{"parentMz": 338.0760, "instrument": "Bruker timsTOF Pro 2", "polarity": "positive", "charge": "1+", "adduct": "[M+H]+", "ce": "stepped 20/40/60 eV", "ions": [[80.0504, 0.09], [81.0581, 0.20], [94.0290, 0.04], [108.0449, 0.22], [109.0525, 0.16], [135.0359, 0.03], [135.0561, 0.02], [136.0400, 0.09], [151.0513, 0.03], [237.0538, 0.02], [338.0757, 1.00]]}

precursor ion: C15H11F3N3O3+
fragments: 109.0525 C6H7NO+, 108.0449 C6H6NO+, 94.0290 C5H4NO+, 81.0581 C5H7N+
formula: C15H10F3N3O3
rdbe: 11
smiles: Cn1c(-c2nc(-c3ccccc3OC(F)(F)F)no2)cccc1=O
name: 1-methyl-6-{3-[2-(trifluoromethoxy)phenyl]-1,2,4-oxadiazol-5-yl}-1,2-dihydropyridin-2-one
